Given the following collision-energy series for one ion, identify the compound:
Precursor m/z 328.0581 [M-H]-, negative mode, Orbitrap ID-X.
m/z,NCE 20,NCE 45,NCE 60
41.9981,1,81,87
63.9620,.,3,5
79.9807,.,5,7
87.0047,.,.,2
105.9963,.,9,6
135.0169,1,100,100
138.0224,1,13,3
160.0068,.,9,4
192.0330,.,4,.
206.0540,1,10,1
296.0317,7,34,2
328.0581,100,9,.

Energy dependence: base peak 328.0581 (C10H13F3N3O4S-) at low CE -> 135.0169 (C4H2F3N2-) at high CE.
Composition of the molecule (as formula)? C10H14F3N3O4S
Assigned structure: COCCS(=O)(=O)NC(=O)C(C)n1ccc(C(F)(F)F)n1
